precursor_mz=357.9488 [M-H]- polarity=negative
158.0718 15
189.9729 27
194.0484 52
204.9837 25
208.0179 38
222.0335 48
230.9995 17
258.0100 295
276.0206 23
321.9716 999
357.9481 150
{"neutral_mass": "358.9568", "formula": "C9H11Cl2N3O4S2", "precursor_ion": "C9H10Cl2N3O4S2-", "smiles": "CN1C(CCl)Nc2cc(Cl)c(S(N)(=O)=O)cc2S1(=O)=O", "name": "methyclothiazide", "instrument": "Orbitrap ID-X", "collision_energy": "20% (normalized)"}
